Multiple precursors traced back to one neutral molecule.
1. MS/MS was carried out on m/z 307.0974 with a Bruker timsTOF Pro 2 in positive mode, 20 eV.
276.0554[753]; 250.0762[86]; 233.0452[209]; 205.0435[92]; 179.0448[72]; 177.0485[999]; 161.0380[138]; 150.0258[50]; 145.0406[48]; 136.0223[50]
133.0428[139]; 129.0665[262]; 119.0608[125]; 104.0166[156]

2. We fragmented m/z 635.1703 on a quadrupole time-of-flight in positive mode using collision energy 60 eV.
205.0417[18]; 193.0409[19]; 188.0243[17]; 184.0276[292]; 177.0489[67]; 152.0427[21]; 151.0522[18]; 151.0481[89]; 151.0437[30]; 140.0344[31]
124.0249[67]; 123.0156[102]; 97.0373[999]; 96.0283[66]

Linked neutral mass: 306.0901 from 307.0974 as [M+H]+; 306.0905 from 635.1703 as [2M+Na]+
1. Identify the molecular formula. C12H14N6O2S
2. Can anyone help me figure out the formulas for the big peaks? from the [M+H]+ precursor, 276.0554 C11H10N5O2S+; 161.0380 C5H9N2O2S+; 133.0428 C4H9N2OS+; 129.0665 C5H9N2O2+; 104.0166 C3H6NOS+
3. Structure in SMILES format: CNC(=O)NC(=O)C(C)Sc1nnnn1-c1ccccc1
4. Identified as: 3-methyl-1-{2-[(1-phenyl-1H-1,2,3,4-tetrazol-5-yl)sulfanyl]propanoyl}urea
